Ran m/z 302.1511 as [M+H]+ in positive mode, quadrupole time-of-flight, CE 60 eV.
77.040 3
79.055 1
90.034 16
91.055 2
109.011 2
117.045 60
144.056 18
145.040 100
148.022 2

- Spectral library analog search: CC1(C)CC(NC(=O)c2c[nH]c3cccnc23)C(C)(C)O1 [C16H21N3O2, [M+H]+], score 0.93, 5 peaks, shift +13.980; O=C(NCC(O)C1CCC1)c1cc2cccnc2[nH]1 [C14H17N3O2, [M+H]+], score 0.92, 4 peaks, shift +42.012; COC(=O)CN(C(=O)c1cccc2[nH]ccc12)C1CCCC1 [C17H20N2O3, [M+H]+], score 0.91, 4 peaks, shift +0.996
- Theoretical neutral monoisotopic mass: 301.1426
- Formulas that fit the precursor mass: C8H21ClFN7O2 (+3.0 ppm), C16H19N3O3 (+3.9 ppm), C16H22ClF2N (+9.8 ppm); 30 CHNOPSFCl formulas within 10 ppm
- Formula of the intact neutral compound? C16H19N3O3
- For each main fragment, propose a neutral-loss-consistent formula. 145.040 C8H5N2O+; 144.056 C8H6N3+; 117.045 C7H5N2+
- Assigned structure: O=C(NC1CC(O)C12CCOCC2)c1c[nH]c2cccnc12
